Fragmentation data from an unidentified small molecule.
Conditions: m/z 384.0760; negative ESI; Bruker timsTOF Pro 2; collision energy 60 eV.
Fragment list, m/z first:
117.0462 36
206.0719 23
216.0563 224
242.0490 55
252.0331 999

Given [M-H]-, one obtains M = 384.0760 + 1.0073 = 385.0833 Da.
Formula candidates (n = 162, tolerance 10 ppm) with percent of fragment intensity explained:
C10H9F6N9O -0.4 ppm, 100%
C19H16ClN3O4 +0.9 ppm, 100%
C13H8F5N9 +2.6 ppm, 100%
C20H12ClN7 -2.6 ppm, 100%
Same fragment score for C19H16ClN3O4 and C13H8F5N9; reported formula C19H16ClN3O4 (error +0.9 ppm, RDBE 13).
Given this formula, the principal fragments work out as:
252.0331 C14H7ClN3-, loss of C5H8O4
242.0490 C13H9ClN3-, loss of C6H6O4
216.0563 C14H6N3-, loss of C5H9ClO4
117.0462 C7H5N2-, loss of C12H10ClNO4
Explained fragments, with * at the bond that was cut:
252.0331 *Nc1cc(Cl)ccc1-c1nc2ccccc2nc1*
Annotation: O=C(O)CCCC(=O)Nc1cc(Cl)ccc1-c1nc2ccccc2nc1O, C19H16ClN3O4
